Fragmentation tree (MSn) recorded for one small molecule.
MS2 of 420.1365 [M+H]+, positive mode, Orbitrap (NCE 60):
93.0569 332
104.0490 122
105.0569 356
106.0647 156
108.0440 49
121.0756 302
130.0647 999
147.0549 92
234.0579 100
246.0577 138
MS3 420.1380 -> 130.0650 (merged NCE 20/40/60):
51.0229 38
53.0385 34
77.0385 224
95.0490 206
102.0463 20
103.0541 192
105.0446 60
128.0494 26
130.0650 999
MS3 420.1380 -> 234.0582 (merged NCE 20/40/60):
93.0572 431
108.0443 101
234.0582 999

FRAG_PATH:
C23H22N3O3S+ -(C14H14N2O3S)-> C9H8N+
C23H22N3O3S+ -(C11H10N2O)-> C12H12NO2S+
FORMULA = C23H21N3O3S
SMILES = O=C(Cc1c[nH]c2ccccc12)NCC(c1cccnc1)S(=O)(=O)c1ccccc1
